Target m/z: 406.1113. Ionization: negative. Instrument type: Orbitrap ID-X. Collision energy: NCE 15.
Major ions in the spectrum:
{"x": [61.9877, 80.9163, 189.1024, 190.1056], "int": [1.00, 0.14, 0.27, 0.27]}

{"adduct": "[M+Cl]-", "formula": "C18H21N5O2S", "smiles": "s1cccc1C1(C(=O)NCc2nnc3c(OCC)nccn23)CCCC1"}
